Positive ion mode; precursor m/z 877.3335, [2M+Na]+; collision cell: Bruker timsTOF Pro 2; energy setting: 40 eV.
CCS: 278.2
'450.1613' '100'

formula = C20H24F3N3O4
